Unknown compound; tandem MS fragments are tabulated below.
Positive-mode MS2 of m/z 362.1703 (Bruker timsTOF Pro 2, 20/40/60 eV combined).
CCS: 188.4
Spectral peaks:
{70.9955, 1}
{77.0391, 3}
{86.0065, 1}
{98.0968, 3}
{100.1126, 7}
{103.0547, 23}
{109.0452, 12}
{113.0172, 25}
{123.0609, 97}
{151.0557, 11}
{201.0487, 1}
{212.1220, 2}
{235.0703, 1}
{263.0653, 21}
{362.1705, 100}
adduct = [M+H]+
neutral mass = 361.1624
precursor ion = C19H25FN3OS+
fragments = 123.0609 C8H8F+; 113.0172 C4H5N2S+; 103.0547 C8H7+
diagnostic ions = 109.0452 = fluorobenzyl, 77.0391 = phenyl
formula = C19H24FN3OS
rdbe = 9
groups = amide; tertiary amine; benzene ring; piperidine; thiazole; aryl fluoride
smiles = CC1CCN(Cc2csc(NC(=O)CCc3ccccc3F)n2)CC1
